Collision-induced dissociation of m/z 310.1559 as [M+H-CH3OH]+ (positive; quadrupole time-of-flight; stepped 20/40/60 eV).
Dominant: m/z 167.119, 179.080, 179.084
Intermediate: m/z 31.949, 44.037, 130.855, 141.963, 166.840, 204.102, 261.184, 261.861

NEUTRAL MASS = 341.1739
CANDIDATE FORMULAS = C19H23N3O3 (+2.6 ppm), C14H29F2N3S2 (-6.6 ppm), C16H27N3O3S (-7.3 ppm), C19H26ClF2N (+7.8 ppm), C24H23NO (-9.2 ppm); 41 CHNOPSFCl formulas within 10 ppm
FORMULA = C19H23N3O3
FRAGMENTS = 179.080 C9H11N2O2+
SMILES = c1(C2(OC)CN(C(=O)c3n[nH]c4c3CC(C)OC4C)C2)ccccc1
